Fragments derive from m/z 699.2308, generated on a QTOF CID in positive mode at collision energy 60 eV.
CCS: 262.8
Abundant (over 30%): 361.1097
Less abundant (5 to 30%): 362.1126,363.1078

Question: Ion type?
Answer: [2M+Na]+
Question: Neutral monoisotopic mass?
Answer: 338.1201
Question: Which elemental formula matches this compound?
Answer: C18H18N4OS
Question: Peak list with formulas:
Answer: 361.1097 C18H18N4NaOS+
